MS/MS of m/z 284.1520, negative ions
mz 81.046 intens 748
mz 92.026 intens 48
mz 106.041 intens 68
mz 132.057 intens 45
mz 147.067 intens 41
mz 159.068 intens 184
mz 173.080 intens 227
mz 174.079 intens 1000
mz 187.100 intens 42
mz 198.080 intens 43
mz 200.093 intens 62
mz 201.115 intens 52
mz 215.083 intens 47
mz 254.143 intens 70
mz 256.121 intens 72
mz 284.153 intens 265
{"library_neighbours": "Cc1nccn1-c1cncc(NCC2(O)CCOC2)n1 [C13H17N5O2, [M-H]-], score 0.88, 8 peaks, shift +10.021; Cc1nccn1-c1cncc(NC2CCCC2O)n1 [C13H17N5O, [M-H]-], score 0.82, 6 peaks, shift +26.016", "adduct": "[M-H]-", "neutral_mass": "285.1590", "candidate_formulas": "C7H21ClFN9 (+0.1 ppm), C15H19N5O (+1.1 ppm), C12H20FN5O2 (-2.9 ppm), C9H21F2N5O3 (-6.9 ppm); 15 CHNOPSFCl formulas within 10 ppm", "formula": "C15H19N5O", "precursor_ion": "C15H18N5O-", "fragments": "174.079 C8H8N5-, 159.068 C8H7N4-, 81.046 C4H5N2-", "groups": "imidazole", "smiles": "Cc1nccn1-c1cncc(NC2CCOC2C2CC2)n1", "instrument": "Bruker timsTOF Pro 2", "collision_energy": "40 eV", "ccs": "169.3"}
